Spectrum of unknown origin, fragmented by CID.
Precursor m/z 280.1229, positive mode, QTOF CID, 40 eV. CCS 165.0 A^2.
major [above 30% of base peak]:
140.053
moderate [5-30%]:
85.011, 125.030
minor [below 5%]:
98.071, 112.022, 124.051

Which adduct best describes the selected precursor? [M+H]+. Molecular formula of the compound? C12H17N5OS. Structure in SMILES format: CCc1nc(C(C)NC(=O)Nc2cnn(C)c2)cs1. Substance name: 3-[1-(2-ethyl-1,3-thiazol-4-yl)ethyl]-1-(1-methyl-1H-pyrazol-4-yl)urea.
